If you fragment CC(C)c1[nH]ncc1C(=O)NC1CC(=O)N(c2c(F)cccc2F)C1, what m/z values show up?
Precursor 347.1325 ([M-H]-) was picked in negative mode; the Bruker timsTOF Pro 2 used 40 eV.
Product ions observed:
tall, > 30 % | 109.077 152.083
medium, 5–30 % | 94.053 134.073
short, ≤ 5 % | 93.046 128.032
CCS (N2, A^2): 190.4
